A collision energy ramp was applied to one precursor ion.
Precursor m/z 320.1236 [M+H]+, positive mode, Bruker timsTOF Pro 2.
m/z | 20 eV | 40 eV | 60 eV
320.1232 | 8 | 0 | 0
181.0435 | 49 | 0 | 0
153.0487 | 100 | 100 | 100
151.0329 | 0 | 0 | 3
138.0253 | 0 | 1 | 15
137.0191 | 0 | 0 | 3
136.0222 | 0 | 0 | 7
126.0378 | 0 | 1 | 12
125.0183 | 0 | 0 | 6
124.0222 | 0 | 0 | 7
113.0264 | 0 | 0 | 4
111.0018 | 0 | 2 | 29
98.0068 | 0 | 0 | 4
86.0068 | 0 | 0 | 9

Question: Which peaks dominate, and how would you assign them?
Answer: 181.0435 C8H9N2OS+
Question: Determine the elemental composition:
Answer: C16H18FN3OS
Question: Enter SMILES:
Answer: CN(Cc1cccc(F)c1)C(=O)C1CCCN1c1nccs1
Question: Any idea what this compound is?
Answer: N-[(3-fluorophenyl)methyl]-N-methyl-1-(1,3-thiazol-2-yl)pyrrolidine-2-carboxamide
